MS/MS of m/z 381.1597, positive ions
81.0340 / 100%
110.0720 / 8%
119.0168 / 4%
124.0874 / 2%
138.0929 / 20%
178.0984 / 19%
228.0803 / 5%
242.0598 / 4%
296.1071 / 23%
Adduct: [M+H]+
Formula: C17H24N4O4S
Fragments: 296.1071 C13H18N3O3S+; 178.0984 C9H12N3O+; 138.0929 C8H12NO+; 110.0720 C5H8N3+; 81.0340 C5H5O+
Rdbe: 8
Smiles: CCN(CC(=O)Nc1cc(C)nn1C1CCS(=O)(=O)C1)Cc1ccoc1
Name: N-[1-(1,1-dioxo-1lambda6-thiolan-3-yl)-3-methyl-1H-pyrazol-5-yl]-2-{ethyl[(furan-3-yl)methyl]amino}acetamide
Instrument: Bruker timsTOF Pro 2
Collision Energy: 40 eV
Ccs: 190.7
